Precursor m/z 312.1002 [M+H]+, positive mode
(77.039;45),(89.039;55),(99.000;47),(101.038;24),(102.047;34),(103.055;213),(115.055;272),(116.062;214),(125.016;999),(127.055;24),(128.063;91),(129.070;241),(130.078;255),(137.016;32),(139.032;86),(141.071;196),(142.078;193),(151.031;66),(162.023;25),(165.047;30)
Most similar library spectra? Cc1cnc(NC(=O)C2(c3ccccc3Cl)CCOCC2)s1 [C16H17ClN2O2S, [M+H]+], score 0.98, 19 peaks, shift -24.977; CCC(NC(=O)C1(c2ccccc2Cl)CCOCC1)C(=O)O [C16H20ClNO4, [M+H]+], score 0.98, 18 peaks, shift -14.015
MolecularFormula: C15H18ClNO4
Structure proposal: CC(NC(=O)C1(c2ccccc2Cl)CCOCC1)C(=O)O
MS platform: Bruker timsTOF Pro 2
CE: 60 eV
CCS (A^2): 160.3
